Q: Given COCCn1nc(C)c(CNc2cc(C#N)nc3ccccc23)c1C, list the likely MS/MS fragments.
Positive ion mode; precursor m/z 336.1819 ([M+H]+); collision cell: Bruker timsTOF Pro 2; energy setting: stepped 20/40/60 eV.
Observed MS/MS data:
- above 30% of base peak: 167.118,336.183
- 5-30%: 94.066,109.077,123.091,135.092
